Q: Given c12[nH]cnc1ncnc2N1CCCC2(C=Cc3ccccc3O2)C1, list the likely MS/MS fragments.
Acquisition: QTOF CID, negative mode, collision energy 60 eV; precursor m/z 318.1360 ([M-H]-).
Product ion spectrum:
30-100%: [117.021 [C5HN4-] / 133.039 / 146.047 [C6H4N5-] / 134.047 [C5H4N5-] / 144.031 [C6H2N5-]]
5-30%: [132.032 [C5H2N5-] / 107.037 / 92.024 / 119.035 [C5H3N4-] / 90.009 / 132.046 / 196.063 [C10H6N5-] / 210.078 [C11H8N5-]]
0-5%: [184.061 / 209.070 / 158.048 [C7H4N5-] / 92.029 [C6H4O-] / 119.047 / 130.043 / 169.065 [C12H9O-]]
